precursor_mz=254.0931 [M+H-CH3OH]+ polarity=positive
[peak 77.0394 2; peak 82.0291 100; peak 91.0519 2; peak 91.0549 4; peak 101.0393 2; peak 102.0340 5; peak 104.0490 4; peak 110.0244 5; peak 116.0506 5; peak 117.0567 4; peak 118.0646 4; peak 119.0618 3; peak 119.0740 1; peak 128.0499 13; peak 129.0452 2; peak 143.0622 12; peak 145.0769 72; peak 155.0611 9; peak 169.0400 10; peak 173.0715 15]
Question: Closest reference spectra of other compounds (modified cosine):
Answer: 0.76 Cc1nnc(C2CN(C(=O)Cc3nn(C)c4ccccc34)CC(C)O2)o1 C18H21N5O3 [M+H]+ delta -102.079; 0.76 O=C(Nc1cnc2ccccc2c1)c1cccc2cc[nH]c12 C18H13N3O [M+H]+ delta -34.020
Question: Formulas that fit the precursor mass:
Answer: C15H15N3O3 (+2.4 ppm), C13H17F2N3S (+3.2 ppm), C10H24ClN3S2 (+7.1 ppm), C15H18ClF2N (+8.6 ppm); 28 CHNOPSFCl formulas within 10 ppm
Question: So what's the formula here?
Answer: C15H15N3O3
Question: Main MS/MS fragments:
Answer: 173.0715 C10H9N2O+; 145.0769 C9H9N2+; 82.0291 C4H4NO+
Question: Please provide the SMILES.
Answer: COCCN(C(=O)c1cc(C)no1)c1ccc(C#N)cc1
Question: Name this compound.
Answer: N-(4-cyanophenyl)-N-(2-methoxyethyl)-3-methyl-1,2-oxazole-5-carboxamide
Question: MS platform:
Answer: Bruker timsTOF Pro 2
Question: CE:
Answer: 40 eV
Question: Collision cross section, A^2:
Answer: 158.1
